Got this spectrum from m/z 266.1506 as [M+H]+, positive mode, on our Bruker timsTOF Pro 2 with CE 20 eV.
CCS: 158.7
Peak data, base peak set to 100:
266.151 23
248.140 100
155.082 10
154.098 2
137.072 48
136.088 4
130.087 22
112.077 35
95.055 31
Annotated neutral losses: H2O (water) to 248.140
Give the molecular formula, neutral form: C13H19N3O3
Structure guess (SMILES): Cn1cc(CCC(=O)NC2CCCC2C(=O)O)cn1
Putative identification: rac-(1R,2S)-2-[3-(1-methyl-1H-pyrazol-4-yl)propanamido]cyclopentane-1-carboxylic acid
